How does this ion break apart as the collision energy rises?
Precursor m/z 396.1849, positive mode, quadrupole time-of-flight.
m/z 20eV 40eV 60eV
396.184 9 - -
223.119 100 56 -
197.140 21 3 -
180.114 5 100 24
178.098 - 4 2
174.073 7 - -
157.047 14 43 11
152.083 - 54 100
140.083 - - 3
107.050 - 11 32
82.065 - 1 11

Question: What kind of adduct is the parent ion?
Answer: [M+H]+
Question: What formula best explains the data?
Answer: C18H23F2N5O3
Question: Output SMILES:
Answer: O=C(NCCCn1nc2n(c1=O)CCCC2)NCc1ccc(OC(F)F)cc1
